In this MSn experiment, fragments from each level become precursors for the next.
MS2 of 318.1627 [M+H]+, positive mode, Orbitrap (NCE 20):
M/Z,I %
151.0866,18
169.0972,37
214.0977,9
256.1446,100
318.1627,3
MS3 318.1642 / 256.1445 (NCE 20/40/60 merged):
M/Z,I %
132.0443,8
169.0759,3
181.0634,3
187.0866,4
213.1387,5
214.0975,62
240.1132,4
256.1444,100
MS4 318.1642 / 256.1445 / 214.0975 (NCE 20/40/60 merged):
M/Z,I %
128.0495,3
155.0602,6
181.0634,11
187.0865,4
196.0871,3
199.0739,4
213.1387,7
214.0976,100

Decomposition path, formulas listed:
C17H24N3OS+, minus C2H6S gives C15H18N3O+, minus C3H6 gives C12H12N3O+
Neutral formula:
C17H23N3OS
Output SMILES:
CCSCc1cccc(NC(=O)c2cc(C(C)C)n(C)n2)c1
